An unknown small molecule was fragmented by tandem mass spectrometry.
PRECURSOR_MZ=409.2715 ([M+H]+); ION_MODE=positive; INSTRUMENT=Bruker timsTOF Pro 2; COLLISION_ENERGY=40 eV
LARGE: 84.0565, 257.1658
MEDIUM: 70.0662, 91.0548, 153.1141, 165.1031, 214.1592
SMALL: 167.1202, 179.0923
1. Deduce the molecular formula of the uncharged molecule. C23H32N6O
2. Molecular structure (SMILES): Cn1cnnc1C1CCCN1C(=O)NC1CCC2CN(Cc3ccccc3)CC2C1
